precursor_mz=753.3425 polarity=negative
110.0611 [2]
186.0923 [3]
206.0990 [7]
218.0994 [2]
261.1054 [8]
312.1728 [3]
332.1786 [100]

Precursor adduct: [2M-H]-
Neutral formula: C19H24FN3O4
Peak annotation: 206.0990 C12H13FNO-
Structural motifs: carboxylic acid; amide; urea; benzene ring; piperidine; pyrrolidine; aryl fluoride
Annotation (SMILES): O=C(NC(C(=O)O)c1ccccc1F)C1CCCN(C(=O)N2CCCC2)C1
Instrument: Bruker timsTOF Pro 2
Which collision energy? 40 eV
CCS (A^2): 267.2
